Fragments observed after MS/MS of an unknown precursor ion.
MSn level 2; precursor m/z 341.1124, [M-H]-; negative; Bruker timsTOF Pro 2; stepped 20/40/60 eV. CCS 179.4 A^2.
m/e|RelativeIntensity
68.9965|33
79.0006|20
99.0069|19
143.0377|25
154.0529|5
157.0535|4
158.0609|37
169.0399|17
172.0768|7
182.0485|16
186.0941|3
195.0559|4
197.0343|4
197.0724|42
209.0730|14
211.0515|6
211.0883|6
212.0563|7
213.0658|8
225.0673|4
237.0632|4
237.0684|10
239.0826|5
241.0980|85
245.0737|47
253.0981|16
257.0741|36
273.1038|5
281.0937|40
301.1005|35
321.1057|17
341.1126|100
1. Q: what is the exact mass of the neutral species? 342.1191
2. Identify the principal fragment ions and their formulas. 301.1005 C16H14FN2O3-, 281.0937 C16H13N2O3-, 241.0980 C14H13N2O2-, 197.0724 C12H9N2O-, 158.0609 C10H8NO-, 143.0377 C9H5NO-, 79.0006 C2HF2O-, 68.9965 CF3-
3. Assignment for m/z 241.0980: C14H13N2O2-
4. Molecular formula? C16H17F3N2O3
5. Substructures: amide; methoxy; benzene ring; pyridine; trifluoromethyl
6. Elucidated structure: COc1cc(CNC(=O)C(C)OCC(F)(F)F)c2ccccc2n1
7. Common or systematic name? N-[(2-methoxyquinolin-4-yl)methyl]-2-(2,2,2-trifluoroethoxy)propanamide
